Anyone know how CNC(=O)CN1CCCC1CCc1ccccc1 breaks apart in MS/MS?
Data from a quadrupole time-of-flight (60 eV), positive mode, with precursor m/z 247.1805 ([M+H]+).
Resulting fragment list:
> 30 %:
84.0809, 91.0546
5–30 %:
65.0385, 82.0651, 115.0549, 117.0702, 128.0628
≤ 5 %:
77.0387, 79.0542, 96.0807, 105.0699, 129.0700
